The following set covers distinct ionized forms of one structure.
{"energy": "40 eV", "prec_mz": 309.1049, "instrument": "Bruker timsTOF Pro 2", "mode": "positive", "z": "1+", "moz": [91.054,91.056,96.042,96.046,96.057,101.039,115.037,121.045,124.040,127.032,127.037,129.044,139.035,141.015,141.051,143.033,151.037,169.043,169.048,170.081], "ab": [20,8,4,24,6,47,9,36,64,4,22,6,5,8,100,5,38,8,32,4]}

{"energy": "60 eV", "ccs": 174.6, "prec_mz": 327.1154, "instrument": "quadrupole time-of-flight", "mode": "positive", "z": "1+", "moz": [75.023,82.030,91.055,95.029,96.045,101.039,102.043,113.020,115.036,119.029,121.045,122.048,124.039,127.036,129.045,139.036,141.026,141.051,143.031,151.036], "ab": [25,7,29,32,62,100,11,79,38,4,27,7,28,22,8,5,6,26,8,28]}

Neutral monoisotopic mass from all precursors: 326.1082 from 309.1049 as [M+H-H2O]+, 326.1081 from 327.1154 as [M+H]+.
Formula	C15H16F2N2O4
Fragments	from the [M+H-H2O]+ precursor, 169.048 C9H7F2O+; 151.037 C9H5F2+; 141.051 C8H7F2+; 124.040 C6H6NO2+; 121.045 C8H6F+
Smiles	Cc1cc(CC(=O)NCC(O)COc2ccc(F)c(F)c2)no1
